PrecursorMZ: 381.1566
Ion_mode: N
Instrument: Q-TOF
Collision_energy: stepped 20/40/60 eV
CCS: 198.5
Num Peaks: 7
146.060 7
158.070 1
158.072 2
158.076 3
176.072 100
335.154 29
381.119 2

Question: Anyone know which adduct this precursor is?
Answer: [M+HCOO]-
Question: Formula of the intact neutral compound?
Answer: C19H20N4O2
Question: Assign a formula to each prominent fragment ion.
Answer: 335.154 C19H19N4O2-; 176.072 C10H10NO2-; 146.060 C9H8NO-
Question: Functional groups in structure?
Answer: alcohol, urea, benzene ring, pyrazole
Question: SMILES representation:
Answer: O=C(Nc1cnn(-c2ccccc2)c1)NC(CCO)c1ccccc1
